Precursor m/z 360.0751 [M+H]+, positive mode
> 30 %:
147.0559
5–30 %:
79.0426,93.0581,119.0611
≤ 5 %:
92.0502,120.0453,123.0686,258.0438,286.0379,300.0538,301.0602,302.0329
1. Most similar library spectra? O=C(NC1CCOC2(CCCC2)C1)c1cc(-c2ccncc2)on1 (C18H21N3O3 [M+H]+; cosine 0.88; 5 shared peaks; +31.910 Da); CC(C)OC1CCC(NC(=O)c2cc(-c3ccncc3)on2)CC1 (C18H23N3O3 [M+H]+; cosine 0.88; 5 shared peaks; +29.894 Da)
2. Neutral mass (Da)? 359.0673
3. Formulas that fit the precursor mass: C17H14ClN3O4 (+1.5 ppm), C13H15F2N5OS2 (-2.2 ppm), C10H16ClF6N3S (+5.7 ppm); 119 CHNOPSFCl formulas within 10 ppm
4. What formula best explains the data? C17H14ClN3O4
5. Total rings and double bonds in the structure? 12
6. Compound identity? N-(5-chloro-2,4-dimethoxyphenyl)-5-(pyridin-4-yl)-1,2-oxazole-3-carboxamide
7. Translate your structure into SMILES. COc1cc(OC)c(NC(=O)c2cc(-c3ccncc3)on2)cc1Cl
8. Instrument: Bruker timsTOF Pro 2
9. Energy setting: 40 eV
10. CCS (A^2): 200.1
